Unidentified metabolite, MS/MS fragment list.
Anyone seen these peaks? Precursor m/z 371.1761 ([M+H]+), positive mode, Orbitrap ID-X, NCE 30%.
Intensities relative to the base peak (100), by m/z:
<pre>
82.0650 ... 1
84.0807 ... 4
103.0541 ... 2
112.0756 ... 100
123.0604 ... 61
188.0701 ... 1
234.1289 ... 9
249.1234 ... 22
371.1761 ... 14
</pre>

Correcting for [M+H]+, the parent compound comes out at 371.1761 - 1.0073 = 370.1688 Da.
We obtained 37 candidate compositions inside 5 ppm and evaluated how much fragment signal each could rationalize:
C11H21F3N8O3 -0.1 ppm, 99%
C21H23FN2O3 -1.2 ppm, 100%
C12H25F2N6O3P -1.5 ppm, 98%
C14H23FN8OS -3.1 ppm, 99%
C18H24F2N2O4 -4.3 ppm, 100%
Tie-break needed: C21H23FN2O3 = C18H24F2N2O4 on fragment coverage. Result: C21H23FN2O3 (-1.2 ppm, RDBE 11).
Given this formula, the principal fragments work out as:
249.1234 C13H17N2O3+, loss of C8H7F
234.1289 C14H17FNO+, loss of C7H7NO2
123.0604 C8H8F+, loss of C13H16N2O3
112.0756 C6H10NO+, loss of C15H14FNO2
84.0807 C5H10N+, loss of C16H14FNO3; tetrahydropyridinium (piperidine type)
Note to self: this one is CC(c1ccccc1F)N1CCC(C(=O)Nc2ccc3c(c2)OCO3)CC1, C21H23FN2O3.
